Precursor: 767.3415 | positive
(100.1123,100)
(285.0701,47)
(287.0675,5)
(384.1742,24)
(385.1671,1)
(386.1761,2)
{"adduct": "[2M+H]+", "formula": "C21H25N3O2S", "precursor_ion": "C42H51N6O4S2+", "fragments": "384.1742 C21H26N3O2S+, 100.1123 C6H14N+", "rdbe": "11", "name": "N-[3-(3-ethylpyrrolidine-1-carbonyl)-4,5,6,7-tetrahydro-1-benzothiophen-2-yl]pyridine-3-carboxamide", "smiles": "CCC1CCN(C(=O)c2c(NC(=O)c3cccnc3)sc3c2CCCC3)C1", "instrument": "Bruker timsTOF Pro 2", "collision_energy": "40 eV", "ccs": "277.7"}
